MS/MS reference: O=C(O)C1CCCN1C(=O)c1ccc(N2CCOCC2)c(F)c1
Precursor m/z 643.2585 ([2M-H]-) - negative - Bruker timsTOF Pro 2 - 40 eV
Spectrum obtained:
# MZ | norm. int. | assignment
180.0819 | 6 | 
249.1047 | 9 | C13H14FN2O2-
277.1353 | 12 | C15H18FN2O2-
321.1261 | 100 | C16H18FN2O4-
